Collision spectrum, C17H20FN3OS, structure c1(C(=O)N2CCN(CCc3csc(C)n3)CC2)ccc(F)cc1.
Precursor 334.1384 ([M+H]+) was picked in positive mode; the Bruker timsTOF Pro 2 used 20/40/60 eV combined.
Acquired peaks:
<masses>95.030 123.025 126.038 155.027 166.067 192.083 221.109 334.139</masses>
<heights>37.4 100.0 8.2 14.7 9.7 5.3 34.3 68.3</heights>
<annotation>"C6H4F+" "C7H4FO+" "" "" "C9H9FNO+" "C11H11FNO+" "C12H14FN2O+" "C17H21FN3OS+"</annotation>
Ion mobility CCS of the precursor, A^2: 181.2
